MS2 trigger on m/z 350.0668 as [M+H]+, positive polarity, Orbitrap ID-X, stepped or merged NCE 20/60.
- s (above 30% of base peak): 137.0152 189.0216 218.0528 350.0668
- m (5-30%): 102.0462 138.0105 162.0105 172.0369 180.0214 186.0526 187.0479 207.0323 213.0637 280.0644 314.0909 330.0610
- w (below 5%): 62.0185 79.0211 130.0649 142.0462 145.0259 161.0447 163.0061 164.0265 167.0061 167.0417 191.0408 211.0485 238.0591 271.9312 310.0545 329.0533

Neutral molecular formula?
C17H11ClF3N3
Please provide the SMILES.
FC(F)(F)c1ccc(Nc2nccc(-c3cccc(Cl)c3)n2)cc1
